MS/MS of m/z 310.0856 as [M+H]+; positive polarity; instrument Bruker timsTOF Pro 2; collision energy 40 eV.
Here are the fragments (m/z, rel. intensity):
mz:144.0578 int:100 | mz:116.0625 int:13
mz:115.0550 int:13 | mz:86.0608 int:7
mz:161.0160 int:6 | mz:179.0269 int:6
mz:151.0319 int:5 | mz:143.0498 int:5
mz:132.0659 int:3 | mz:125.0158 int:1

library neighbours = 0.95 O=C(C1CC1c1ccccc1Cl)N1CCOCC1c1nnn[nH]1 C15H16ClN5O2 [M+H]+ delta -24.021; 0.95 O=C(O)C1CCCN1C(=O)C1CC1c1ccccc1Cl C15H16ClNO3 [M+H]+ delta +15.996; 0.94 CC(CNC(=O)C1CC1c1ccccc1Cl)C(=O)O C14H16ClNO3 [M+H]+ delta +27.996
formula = C15H16ClNO4
smiles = O=C(C1CC1c1cccc(Cl)c1)N1CCOC(C(=O)O)C1
